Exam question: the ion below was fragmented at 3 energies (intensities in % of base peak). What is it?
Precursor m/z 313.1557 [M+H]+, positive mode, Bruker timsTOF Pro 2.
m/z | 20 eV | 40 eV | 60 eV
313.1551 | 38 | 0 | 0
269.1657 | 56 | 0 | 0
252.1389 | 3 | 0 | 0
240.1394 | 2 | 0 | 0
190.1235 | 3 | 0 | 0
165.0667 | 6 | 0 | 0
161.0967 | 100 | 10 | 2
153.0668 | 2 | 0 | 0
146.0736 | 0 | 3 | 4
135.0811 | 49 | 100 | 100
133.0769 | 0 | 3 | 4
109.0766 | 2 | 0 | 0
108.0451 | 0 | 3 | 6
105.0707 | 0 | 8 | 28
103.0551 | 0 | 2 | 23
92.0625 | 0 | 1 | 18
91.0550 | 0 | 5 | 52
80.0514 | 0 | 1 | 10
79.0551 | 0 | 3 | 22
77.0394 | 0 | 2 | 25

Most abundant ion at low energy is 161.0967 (C11H13O+); at high energy it is 135.0811 (C9H11O+).
Main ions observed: 269.1657 C17H21N2O+, 161.0967 C11H13O+, 135.0811 C9H11O+, 105.0707 C8H9+, 103.0551 C8H7+, 92.0625 C7H8+, 91.0550 C7H7+, 79.0551 C6H7+. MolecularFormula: C18H20N2O3. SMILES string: COc1ccc2c(c1)CCCN(C(C(=O)O)c1cccnc1)C2.
